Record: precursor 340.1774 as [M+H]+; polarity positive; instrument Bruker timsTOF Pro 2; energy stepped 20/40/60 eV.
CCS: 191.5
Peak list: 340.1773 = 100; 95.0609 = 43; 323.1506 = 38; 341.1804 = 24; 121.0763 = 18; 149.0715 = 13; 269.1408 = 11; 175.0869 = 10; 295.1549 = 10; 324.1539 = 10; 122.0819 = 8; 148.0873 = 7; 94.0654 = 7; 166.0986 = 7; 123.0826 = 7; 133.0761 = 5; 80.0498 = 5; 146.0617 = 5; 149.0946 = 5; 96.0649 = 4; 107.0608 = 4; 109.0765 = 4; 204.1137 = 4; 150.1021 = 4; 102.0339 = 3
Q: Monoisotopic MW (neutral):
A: 339.1695
Q: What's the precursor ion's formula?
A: C18H22N5O2+
Q: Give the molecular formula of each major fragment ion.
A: 323.1506 C18H19N4O2+, 295.1549 C17H19N4O+, 269.1408 C15H17N4O+, 175.0869 C10H11N2O+, 149.0715 C8H9N2O+, 148.0873 C8H10N3+, 121.0763 C7H9N2+, 95.0609 C5H7N2+
Q: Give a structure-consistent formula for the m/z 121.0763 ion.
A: C7H9N2+
Q: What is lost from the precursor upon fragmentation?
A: H3N (ammonia) to 323.1506, CH3NO (formamide (or NH3 + CO)) to 295.1549
Q: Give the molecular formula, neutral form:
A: C18H21N5O2
Q: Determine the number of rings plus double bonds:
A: 11
Q: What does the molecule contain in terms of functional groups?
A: amide; tertiary amine; nitrile; benzene ring; pyrrolidine; pyrazole
Q: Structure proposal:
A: Cn1cc(C2CN(CCOc3ccc(C#N)cc3)CC2C(N)=O)cn1
